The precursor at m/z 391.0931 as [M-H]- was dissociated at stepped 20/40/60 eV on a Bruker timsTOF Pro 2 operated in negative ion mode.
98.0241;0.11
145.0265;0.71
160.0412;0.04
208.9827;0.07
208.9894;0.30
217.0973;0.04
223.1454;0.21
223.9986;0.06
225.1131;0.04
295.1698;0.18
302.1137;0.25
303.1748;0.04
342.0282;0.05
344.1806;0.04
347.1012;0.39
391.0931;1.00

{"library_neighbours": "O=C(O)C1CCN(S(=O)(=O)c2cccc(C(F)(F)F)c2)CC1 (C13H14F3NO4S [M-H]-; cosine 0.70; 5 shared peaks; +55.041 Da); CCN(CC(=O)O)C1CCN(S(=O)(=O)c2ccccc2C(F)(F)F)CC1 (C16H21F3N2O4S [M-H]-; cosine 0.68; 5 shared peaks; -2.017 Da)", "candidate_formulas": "C16H19F3N2O4S (-3.5 ppm), C10H18ClN10O3P (+3.6 ppm), C19H15F3N2O4 (+5.1 ppm); 188 CHNOPSFCl formulas within 10 ppm", "formula": "C16H19F3N2O4S", "smiles": "O=C(O)C(C1CC1)N1CCN(S(=O)(=O)c2cccc(C(F)(F)F)c2)CC1"}
